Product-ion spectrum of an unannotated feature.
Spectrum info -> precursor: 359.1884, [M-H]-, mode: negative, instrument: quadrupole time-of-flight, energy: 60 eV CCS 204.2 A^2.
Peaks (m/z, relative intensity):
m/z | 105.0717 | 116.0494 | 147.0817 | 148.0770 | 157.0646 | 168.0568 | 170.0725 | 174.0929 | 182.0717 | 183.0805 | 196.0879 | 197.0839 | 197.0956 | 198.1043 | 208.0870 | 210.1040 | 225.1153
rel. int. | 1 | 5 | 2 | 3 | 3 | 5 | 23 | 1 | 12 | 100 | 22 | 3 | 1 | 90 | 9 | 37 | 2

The [M-H]- assignment implies a neutral mass of 359.1884 + 1.0073 = 360.1957 Da.
Formula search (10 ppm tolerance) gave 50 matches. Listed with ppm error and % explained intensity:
C19H25FN4O2 -1.3 ppm, 100%
C22H24N4O +1.8 ppm, 100%
C20H29N2O2P -2.7 ppm, 100%
C21H29ClN2O -3.2 ppm, 100%
C15H21FN10 +6.1 ppm, 100%
C22H24N4O and C15H21FN10 explain the fragments about equally well. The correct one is C22H24N4O (+1.8 ppm, RDBE 13).
Interpreting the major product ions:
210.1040 C13H12N3-, loss of C9H11NO
208.0870 C13H10N3-, loss of C9H13NO
198.1043 C12H12N3-, loss of C10H11NO
196.0879 C12H10N3-, loss of C10H13NO
183.0805 C13H11O-, loss of C9H12N4
182.0717 C11H8N3-, loss of C11H15NO
170.0725 C10H8N3-, loss of C12H15NO
Substructure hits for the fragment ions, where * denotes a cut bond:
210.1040 *CCC(CC*)c1nc(-c2ccccc2)n[nH]1
It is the C22H24N4O compound drawn as Cc1cc(C)cc(C(=O)N2CCC(c3nc(-c4ccccc4)n[nH]3)CC2)c1.
